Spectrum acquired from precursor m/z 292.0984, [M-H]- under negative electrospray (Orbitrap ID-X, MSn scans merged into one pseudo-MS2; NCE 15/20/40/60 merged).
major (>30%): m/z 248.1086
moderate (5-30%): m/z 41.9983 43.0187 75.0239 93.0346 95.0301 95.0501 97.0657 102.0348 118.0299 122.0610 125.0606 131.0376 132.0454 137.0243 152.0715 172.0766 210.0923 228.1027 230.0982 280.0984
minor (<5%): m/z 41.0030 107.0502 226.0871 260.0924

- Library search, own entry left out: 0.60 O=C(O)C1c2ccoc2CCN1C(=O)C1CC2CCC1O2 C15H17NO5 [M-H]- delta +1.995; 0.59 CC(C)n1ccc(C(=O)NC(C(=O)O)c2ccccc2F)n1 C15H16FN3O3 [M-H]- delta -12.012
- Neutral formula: C15H16FNO4
- Deduce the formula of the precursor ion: C15H15FNO4-
- Which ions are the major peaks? 248.1086 C14H15FNO2-; 228.1027 C14H14NO2-; 210.0923 C14H12NO-
- Unsaturation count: 8
- Functional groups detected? carboxylic acid, amide, benzene ring, aryl fluoride
- Enter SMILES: O=C(O)C(NC(=O)C1CC2CCC1O2)c1ccccc1F
